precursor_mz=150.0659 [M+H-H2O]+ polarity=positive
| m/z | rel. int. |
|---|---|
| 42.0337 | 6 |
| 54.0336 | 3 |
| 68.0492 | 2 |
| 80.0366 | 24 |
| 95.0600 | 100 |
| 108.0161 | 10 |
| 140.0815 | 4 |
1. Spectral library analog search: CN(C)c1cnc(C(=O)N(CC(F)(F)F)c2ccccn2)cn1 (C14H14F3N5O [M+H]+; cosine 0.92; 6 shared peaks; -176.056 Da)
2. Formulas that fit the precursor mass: C7H9N3O2 (-1.7 ppm)
3. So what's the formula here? C7H9N3O2
4. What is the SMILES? CN(C)c1cnc(C(=O)O)cn1
5. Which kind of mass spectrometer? Orbitrap ID-X
6. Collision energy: NCE 30%
